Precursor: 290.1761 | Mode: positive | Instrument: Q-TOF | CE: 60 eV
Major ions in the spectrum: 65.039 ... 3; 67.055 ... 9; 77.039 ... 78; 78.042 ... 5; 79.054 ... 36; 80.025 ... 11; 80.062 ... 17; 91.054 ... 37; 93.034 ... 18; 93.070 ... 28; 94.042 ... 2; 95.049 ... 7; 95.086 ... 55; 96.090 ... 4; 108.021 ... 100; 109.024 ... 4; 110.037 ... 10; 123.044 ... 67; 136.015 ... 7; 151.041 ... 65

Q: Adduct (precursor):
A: [M+H]+
Q: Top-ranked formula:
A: C17H23NO3
Q: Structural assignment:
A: CCOc1ccc(C(=O)NC(C2CC2)C2CC2)cc1OC
Q: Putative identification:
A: N-(dicyclopropylmethyl)-4-ethoxy-3-methoxybenzamide
